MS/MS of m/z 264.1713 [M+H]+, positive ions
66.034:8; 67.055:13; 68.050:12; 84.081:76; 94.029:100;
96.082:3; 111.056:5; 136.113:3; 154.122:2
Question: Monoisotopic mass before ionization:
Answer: 263.1634
Question: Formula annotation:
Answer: C14H21N3O2
Question: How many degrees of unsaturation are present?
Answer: 6
Question: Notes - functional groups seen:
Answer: amide; alcohol; tertiary amine; pyrrolidine
Question: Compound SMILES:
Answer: O=C(NC1CCCC1N1CCC(O)C1)c1ccc[nH]1
Question: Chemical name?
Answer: N-[(1R,2S)-2-(3-hydroxypyrrolidin-1-yl)cyclopentyl]-1H-pyrrole-2-carboxamide
Question: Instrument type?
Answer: Bruker timsTOF Pro 2
Question: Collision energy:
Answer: 60 eV
Question: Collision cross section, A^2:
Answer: 162.4
